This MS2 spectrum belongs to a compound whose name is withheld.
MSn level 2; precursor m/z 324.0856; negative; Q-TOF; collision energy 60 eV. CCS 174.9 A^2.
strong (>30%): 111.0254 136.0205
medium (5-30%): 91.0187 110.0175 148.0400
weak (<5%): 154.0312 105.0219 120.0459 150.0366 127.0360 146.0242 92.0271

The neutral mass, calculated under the [M-H]- assumption, is 324.0856 + 1.0073 = 325.0929 Da.
Mass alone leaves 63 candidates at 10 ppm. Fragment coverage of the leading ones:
C16H14F3NO3 +0.9 ppm, 100%
C14H11N7O3 +1.7 ppm, 100%
C11H12FN7O4 -1.9 ppm, 100%
The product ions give C16H14F3NO3 and C14H11N7O3 the same support; formula: C16H14F3NO3 (+0.9 ppm, RDBE 9).
MS2 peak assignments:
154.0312 C7H5FNO2-, loss of C9H8F2O
148.0400 C8H6NO2-, loss of C8H7F3O
136.0205 C7H3FNO-, loss of C9H10F2O2
120.0459 C7H6NO-, loss of C9H7F3O2
111.0254 C6H4FO-, loss of C10H9F2NO2
110.0175 C6H3FO-, loss of C10H10F2NO2
105.0219 C6H3NO-, loss of C10H10F3O2
91.0187 C6H3O-, loss of C10H10F3NO2
Candidate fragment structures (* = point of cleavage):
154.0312 *NC(=O)c1ccc(O)cc1F
148.0400 *CNC(=O)c1ccc(O)cc1*
136.0205 *NC(=O)c1ccc(*)cc1F
111.0254 *c1ccc(O)cc1F
Pretty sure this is O=C(NCC(O)Cc1ccc(F)cc1F)c1ccc(O)cc1F - formula checks out as C16H14F3NO3.
